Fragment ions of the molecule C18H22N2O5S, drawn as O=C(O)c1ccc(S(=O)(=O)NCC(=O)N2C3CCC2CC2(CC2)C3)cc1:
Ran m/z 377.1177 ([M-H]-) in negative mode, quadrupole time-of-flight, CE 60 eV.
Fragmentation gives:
strong (>30%): 141.0015 156.0121 92.0497
medium (5-30%): 77.0387 139.9940 93.0336 213.0355
weak (<5%): 63.9618 149.0723
CCS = 193.5
